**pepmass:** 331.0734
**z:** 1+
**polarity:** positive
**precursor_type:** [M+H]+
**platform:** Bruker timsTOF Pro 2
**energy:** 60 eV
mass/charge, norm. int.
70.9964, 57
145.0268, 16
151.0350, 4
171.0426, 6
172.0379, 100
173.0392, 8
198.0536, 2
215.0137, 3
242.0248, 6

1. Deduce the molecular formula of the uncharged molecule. C14H13F3N2O2S
2. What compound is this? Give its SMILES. C(OC)C(=O)NCc1csc(-c2ccc(C(F)(F)F)cc2)n1
